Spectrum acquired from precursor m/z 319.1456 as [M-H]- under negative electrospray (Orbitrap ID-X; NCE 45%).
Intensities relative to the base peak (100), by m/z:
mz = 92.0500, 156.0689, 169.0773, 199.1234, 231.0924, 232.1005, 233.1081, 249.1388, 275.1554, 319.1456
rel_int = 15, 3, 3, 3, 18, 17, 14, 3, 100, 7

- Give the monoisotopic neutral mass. 320.1525
- Can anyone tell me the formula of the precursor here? C20H19N2O2-
- Fragmentation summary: 275.1554 C19H19N2-, 232.1005 C16H12N2-, 231.0924 C16H11N2-
- What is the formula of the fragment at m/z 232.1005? C16H12N2-
- What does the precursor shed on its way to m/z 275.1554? CO2
- What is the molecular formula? C20H20N2O2
- Rings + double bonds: 12
- Identify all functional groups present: benzene ring; pyridine
- Give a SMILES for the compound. CCCCc1c(O)cc(-c2ccncc2)n(-c2ccccc2)c1=O
